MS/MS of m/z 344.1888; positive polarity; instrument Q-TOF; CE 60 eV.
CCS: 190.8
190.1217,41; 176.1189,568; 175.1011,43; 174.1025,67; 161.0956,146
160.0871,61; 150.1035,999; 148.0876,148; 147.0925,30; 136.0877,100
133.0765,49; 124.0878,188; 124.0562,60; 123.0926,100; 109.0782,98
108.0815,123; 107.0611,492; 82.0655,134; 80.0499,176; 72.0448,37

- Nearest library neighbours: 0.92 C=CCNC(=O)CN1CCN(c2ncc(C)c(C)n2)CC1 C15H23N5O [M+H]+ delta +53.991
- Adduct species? [M+H]+
- Predicted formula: C18H22FN5O
- Major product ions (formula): 174.1025 C10H12N3+; 160.0871 C9H10N3+; 133.0765 C8H9N2+; 124.0562 C7H7FN+; 82.0655 C5H8N+; 80.0499 C5H6N+; 72.0448 C3H6NO+
- 2D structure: Cc1cnc(N2CCN(CC(=O)Nc3ccc(F)cc3)CC2)nc1C
